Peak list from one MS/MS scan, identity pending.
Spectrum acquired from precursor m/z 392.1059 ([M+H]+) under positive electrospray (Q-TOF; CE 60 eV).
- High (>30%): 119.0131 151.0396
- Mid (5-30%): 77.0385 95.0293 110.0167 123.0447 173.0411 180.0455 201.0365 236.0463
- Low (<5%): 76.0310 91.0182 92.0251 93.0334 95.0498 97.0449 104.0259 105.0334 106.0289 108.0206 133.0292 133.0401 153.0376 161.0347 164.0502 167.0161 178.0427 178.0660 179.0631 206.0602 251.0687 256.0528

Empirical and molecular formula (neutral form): C18H15F2N3O5
Substructures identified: ester, amide, methoxy, benzene ring, pyrazole
Suggested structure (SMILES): COC(=O)c1n[nH]c2ccc(NC(=O)c3ccc(OC(F)F)c(OC)c3)cc12
